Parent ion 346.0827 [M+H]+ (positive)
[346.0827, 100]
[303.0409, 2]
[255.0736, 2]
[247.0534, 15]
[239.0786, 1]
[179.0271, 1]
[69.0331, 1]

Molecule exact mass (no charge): 345.0759. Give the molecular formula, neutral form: C14H14F3N3O2S. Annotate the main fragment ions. 247.0534 C12H11N2O2S+. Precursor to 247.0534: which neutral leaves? C2H4F3N. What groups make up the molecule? aniline nitrogen; sulfonamide; benzene ring; pyridine; trifluoromethyl. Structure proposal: CN(C)S(=O)(=O)c1ccc(Nc2cccc(C(F)(F)F)c2)nc1. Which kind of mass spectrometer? Orbitrap ID-X. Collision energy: 20% (normalized).
